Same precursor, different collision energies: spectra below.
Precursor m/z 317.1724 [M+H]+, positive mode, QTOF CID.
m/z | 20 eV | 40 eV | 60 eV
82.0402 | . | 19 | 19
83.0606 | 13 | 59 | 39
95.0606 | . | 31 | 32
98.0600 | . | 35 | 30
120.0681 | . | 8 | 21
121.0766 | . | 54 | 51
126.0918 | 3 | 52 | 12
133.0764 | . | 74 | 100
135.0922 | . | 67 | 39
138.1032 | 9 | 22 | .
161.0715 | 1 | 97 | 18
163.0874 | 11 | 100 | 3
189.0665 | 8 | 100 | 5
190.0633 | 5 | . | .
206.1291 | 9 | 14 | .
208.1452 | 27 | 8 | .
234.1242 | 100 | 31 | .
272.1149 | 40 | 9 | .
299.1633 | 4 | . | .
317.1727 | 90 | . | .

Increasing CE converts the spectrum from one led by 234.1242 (C12H16N3O2+) to one led by 133.0764 (C8H9N2+).
Formula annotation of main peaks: 272.1149 C13H14N5O2+, 234.1242 C12H16N3O2+, 208.1452 C11H18N3O+, 206.1291 C11H16N3O+, 189.0665 C10H9N2O2+, 163.0874 C9H11N2O+, 161.0715 C9H9N2O+, 138.1032 C7H12N3+. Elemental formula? C15H20N6O2. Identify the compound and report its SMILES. CCN1C(=O)CCC(C(=O)Nc2cn[nH]c2)C1c1nccn1C.
